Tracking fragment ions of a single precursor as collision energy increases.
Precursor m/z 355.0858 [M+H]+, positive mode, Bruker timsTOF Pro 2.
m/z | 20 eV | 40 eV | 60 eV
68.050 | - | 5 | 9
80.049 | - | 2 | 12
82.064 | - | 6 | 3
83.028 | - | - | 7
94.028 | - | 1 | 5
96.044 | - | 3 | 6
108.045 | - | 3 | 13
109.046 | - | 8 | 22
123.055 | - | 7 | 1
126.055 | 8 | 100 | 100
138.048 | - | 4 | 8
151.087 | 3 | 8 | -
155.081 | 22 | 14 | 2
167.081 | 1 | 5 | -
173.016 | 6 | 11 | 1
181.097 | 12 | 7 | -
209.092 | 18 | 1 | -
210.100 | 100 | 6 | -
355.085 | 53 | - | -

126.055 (C6H8NO2+) becomes the base peak at high energy, while 210.100 (C10H14N2O3+) holds that role at low energy.
FRAGMENTS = 210.100 C10H14N2O3+, 209.092 C10H13N2O3+, 181.097 C9H13N2O2+, 173.016 C8H7ClFO+, 155.081 C7H11N2O2+, 126.055 C6H8NO2+, 109.046 C7H6F+, 80.049 C5H6N+
FORMULA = C16H16ClFN2O4
NAME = 2-(2-chloro-4-fluorophenoxy)-1-{3-[5-(hydroxymethyl)-1,2-oxazol-3-yl]azetidin-1-yl}propan-1-one
SMILES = c1(CO)cc(C2CN(C(=O)C(C)Oc3ccc(F)cc3Cl)C2)no1
